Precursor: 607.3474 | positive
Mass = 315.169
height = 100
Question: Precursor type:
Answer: [2M+Na]+
Question: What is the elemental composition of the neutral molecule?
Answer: C16H24N2O3
Question: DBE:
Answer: 6
Question: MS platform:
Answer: Bruker timsTOF Pro 2
Question: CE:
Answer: 20 eV
Question: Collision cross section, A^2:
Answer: 259.7
